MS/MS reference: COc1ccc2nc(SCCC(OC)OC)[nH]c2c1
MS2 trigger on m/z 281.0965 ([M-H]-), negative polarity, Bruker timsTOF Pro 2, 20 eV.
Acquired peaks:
short (0-5%):
178.0209 [C8H6N2OS-]
medium (5-30%):
164.0055 [C7H4N2OS-] 162.9975 [C7H3N2OS-]
tall (30-100%):
179.0284 [C8H7N2OS-] 281.0966 [C13H17N2O3S-] 266.0732 [C12H14N2O3S-]
CCS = 166.4
